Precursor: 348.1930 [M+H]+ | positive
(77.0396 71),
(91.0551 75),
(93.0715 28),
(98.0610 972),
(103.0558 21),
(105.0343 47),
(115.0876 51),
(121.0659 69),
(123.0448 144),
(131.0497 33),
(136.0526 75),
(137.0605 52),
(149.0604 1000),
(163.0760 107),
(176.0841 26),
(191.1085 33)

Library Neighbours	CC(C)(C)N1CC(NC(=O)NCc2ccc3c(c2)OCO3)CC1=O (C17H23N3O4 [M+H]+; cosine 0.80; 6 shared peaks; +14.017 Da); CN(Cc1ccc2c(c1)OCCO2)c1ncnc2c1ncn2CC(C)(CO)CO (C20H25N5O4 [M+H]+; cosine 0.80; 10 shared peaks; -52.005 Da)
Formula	C18H25N3O4
Fragments	163.0760 C10H11O2+, 149.0604 C9H9O2+, 137.0605 C8H9O2+, 123.0448 C7H7O2+, 121.0659 C8H9O+, 98.0610 C5H8NO+, 91.0551 C7H7+, 77.0396 C6H5+
Smiles	CN1CC(NC(=O)NCC(C)(C)c2ccc3c(c2)OCCO3)CC1=O
Instrument	Bruker timsTOF Pro 2
Collision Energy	60 eV
Ccs	175.6
